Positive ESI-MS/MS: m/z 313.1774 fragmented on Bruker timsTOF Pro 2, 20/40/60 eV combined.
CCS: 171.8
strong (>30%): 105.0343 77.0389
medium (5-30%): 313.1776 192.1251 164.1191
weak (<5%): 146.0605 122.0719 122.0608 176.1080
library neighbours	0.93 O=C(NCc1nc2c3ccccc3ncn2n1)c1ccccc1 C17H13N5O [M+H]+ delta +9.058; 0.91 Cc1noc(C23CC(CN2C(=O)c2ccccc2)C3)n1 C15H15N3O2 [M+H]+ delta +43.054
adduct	[M+H]+
formula	C16H20N6O
smiles	CC(C)C(NC(=O)c1ccccc1)c1nnn(CCCC#N)n1
